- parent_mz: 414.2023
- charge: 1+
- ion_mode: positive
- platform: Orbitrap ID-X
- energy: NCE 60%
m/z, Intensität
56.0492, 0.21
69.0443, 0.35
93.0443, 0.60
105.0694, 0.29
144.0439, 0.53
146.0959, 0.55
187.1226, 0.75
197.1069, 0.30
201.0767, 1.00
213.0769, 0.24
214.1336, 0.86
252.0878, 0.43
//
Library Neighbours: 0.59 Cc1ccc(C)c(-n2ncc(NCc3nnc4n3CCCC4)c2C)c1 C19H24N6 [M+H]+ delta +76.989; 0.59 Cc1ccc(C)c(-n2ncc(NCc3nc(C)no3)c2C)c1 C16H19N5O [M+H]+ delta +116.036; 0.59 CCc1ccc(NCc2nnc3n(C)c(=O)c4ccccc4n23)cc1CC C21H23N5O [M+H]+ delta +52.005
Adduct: [M+H]+
Candidate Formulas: C16H28N7O4P (+2.4 ppm), C23H23N7O (-3.4 ppm), C21H30F2NO3P (+4.6 ppm); 45 CHNOPSFCl formulas within 5 ppm
Formula: C23H23N7O
Smiles: Cc1ccc(C)c(-n2ncc(NCc3nnc4n(C)c(=O)c5ccccc5n34)c2C)c1
